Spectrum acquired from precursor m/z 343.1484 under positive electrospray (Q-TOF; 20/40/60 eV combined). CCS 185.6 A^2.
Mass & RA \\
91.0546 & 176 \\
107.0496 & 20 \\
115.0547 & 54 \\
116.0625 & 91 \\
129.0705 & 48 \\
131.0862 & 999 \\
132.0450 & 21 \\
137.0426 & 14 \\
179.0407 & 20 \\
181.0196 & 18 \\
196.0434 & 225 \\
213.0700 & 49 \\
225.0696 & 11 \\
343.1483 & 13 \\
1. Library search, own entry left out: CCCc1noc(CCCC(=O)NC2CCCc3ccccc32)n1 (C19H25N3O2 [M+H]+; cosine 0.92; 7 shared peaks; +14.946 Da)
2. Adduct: [M+H]+
3. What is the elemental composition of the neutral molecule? C19H22N2O2S
4. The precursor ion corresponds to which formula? C19H23N2O2S+
5. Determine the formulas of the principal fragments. 196.0434 C9H10NO2S+, 131.0862 C10H11+, 91.0546 C7H7+
6. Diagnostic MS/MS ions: 91.0546 = benzyl/tropylium
7. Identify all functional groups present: urea; benzene ring
8. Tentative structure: CS(=O)c1ccc(CNC(=O)NCc2ccc3c(c2)CCC3)cc1
